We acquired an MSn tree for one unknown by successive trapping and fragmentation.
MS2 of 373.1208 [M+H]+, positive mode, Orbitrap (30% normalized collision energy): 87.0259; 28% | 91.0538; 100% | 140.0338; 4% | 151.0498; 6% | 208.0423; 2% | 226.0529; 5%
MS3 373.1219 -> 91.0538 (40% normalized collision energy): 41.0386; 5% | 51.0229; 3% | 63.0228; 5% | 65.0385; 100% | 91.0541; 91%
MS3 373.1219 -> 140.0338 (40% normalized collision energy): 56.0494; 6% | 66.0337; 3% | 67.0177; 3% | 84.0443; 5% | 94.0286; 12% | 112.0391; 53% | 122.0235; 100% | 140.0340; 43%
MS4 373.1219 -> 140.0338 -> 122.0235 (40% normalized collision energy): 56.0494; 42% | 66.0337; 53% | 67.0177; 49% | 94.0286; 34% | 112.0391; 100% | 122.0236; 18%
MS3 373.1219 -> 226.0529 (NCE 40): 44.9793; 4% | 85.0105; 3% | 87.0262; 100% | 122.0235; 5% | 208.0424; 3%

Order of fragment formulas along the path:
C19H21N2O4S+ -(C12H14N2O4S)-> C7H7+
Formula	C19H20N2O4S
Smiles	O=C(CNC(=O)c1cccnc1OC1CCSC1)OCc1ccccc1
